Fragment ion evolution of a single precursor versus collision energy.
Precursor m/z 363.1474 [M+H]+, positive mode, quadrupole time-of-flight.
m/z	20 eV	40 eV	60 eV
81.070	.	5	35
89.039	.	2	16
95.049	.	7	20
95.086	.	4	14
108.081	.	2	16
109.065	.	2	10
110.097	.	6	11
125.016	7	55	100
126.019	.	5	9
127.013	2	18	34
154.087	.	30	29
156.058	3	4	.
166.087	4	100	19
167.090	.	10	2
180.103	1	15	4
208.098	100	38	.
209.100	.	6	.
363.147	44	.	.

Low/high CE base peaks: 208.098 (C11H14NO3+) / 125.016 (C7H6Cl+).
Dominant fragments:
208.098 C11H14NO3+, 180.103 C10H14NO2+, 166.087 C9H12NO2+, 154.087 C8H12NO2+, 125.016 C7H6Cl+, 110.097 C7H12N+, 108.081 C7H10N+, 95.086 C7H11+
What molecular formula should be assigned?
C19H23ClN2O3
Any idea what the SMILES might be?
CN(Cc1cccc(Cl)c1)C(=O)CCN1C(=O)C2CCCCC2C1=O
Chemical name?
N-[(3-chlorophenyl)methyl]-3-(1,3-dioxo-octahydro-1H-isoindol-2-yl)-N-methylpropanamide
